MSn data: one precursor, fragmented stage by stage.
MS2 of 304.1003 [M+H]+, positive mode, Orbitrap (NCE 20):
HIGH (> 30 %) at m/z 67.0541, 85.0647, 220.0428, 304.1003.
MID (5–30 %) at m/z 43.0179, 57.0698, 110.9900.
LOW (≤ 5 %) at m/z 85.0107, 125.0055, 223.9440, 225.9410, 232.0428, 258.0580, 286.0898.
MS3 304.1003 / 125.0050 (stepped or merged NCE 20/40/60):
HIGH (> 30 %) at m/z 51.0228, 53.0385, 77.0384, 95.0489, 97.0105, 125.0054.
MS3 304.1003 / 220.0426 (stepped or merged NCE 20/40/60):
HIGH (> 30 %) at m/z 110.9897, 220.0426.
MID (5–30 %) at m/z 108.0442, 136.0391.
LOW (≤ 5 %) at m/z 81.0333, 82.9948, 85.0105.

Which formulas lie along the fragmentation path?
C16H18NO3S+, minus C5H8O gives C11H10NO2S+
1. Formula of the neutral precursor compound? C16H17NO3S
2. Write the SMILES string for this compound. O=C(Nc1ccc(OCC2CCCO2)cc1)c1cccs1
